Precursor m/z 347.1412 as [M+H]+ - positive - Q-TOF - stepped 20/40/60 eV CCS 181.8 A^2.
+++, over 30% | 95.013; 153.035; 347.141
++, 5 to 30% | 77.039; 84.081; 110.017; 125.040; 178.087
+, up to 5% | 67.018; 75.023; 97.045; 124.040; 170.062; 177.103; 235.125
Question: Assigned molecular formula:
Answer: C18H19FN2O4
Question: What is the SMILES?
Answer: COc1cccc(C(=O)NC2CCN(C(=O)c3ccoc3)CC2)c1F
